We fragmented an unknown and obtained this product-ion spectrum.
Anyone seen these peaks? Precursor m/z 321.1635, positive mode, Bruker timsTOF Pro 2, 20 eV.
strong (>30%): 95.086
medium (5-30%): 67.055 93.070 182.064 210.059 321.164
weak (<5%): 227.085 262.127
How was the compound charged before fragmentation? [M+H]+. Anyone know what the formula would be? C17H24N2O2S. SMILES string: C1CC1C(NC(=O)CSCc1noc2c1CCCC2)C1CC1.
